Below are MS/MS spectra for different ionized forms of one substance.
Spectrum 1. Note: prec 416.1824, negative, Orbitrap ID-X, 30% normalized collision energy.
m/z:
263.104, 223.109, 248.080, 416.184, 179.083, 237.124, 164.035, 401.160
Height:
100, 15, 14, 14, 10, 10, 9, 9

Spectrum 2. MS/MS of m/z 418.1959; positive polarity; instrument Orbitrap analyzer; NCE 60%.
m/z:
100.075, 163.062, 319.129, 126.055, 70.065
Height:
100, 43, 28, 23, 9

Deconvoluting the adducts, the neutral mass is 417.1897 from 416.1824 as [M-H]-; 417.1886 from 418.1959 as [M+H]+.
{"formula": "C21H27N3O6", "fragments": "from the [M-H]- precursor, 263.104 C13H15N2O4-; 248.080 C12H12N2O4-; 237.124 C12H17N2O3-; 223.109 C11H15N2O3-; 179.083 C9H11N2O2-", "smiles": "COc1ccc(NC(=O)Cn2cc(OC)c(=O)cc2CN2CCOCC2)cc1OC"}
